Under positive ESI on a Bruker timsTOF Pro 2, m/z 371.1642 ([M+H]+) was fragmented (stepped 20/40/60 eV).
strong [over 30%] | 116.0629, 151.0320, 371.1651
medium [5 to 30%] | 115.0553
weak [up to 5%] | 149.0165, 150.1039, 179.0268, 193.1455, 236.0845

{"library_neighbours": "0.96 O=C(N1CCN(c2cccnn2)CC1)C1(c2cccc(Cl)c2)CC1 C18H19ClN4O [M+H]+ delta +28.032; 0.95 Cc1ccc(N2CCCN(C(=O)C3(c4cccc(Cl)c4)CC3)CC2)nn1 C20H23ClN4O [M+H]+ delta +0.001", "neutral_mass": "370.1560", "candidate_formulas": "C20H23ClN4O (+2.4 ppm), C20H25F3OS (-2.4 ppm), C10H21ClF2N10O (+3.5 ppm), C13H26N2O10 (-4.9 ppm); 84 CHNOPSFCl formulas within 10 ppm", "formula": "C20H23ClN4O", "precursor_ion": "C20H24ClN4O+", "fragments": "151.0320 C9H8Cl+, 116.0629 C9H8+, 115.0553 C9H7+", "smiles": "Cc1ccc(N2CCCN(C(=O)C3(c4ccc(Cl)cc4)CC3)CC2)nn1"}
